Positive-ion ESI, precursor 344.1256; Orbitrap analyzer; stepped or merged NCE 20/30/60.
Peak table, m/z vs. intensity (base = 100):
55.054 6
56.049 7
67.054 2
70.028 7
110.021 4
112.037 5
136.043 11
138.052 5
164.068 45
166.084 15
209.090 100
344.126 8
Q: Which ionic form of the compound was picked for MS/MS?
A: [M+H]+
Q: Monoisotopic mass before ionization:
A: 343.1177
Q: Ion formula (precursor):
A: C12H21F3N3O3S+
Q: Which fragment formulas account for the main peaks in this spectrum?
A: 209.090 C8H12F3N2O+, 166.084 C7H11F3N+, 164.068 C7H9F3N+, 136.043 C4H10NO2S+, 56.049 C3H6N+
Q: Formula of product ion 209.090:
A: C8H12F3N2O+
Q: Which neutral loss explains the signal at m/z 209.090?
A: C4H9NO2S
Q: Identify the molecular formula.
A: C12H20F3N3O3S
Q: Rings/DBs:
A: 3
Q: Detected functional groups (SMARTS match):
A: tertiary amine; urea; pyrrolidine; trifluoromethyl
Q: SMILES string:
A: C1(CNC(=O)N2CCS(=O)(=O)CC2)CCN(CC(F)(F)F)C1
